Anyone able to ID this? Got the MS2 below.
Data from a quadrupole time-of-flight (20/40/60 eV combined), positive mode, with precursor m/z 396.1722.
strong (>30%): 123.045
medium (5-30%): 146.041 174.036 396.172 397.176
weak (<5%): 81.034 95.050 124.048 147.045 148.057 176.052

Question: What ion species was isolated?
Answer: [M+H]+
Question: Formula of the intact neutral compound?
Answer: C22H22FN3O3
Question: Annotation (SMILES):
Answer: Cc1cc(C(=O)NC2CCN(C(=O)c3cnc4ccc(F)cc4c3)CC2)c(C)o1
